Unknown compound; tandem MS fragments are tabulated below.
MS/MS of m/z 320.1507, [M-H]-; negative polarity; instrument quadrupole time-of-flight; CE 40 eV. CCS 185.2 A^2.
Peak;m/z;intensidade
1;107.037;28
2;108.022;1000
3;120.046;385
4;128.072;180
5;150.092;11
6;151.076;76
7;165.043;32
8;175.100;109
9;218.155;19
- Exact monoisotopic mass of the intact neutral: 321.1576
- Formula, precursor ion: C17H22NO5-
- Dominant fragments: 175.100 C11H13NO-, 151.076 C9H11O2-, 128.072 C6H10NO2-, 120.046 C7H6NO-, 108.022 C6H4O2-
- Suggest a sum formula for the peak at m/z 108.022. C6H4O2-
- Loss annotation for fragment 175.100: C6H9O4
- Deduce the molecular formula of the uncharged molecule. C17H23NO5
- Calculate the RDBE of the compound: 7
- Substructure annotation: carboxylic acid, amide, benzene ring, piperidine
- What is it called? 1-[2-(4-propoxyphenoxy)acetyl]piperidine-3-carboxylic acid
- Annotation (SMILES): CCCOc1ccc(OCC(=O)N2CCCC(C(=O)O)C2)cc1
